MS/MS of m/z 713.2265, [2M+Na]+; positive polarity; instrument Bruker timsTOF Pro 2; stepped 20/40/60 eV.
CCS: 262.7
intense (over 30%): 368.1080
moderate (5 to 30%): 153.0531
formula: C16H18F3NO4
precursor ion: C32H36F6N2NaO8+
smiles: O=C(O)CN(Cc1ccc(C(F)(F)F)cc1)C(=O)C1CCCOC1
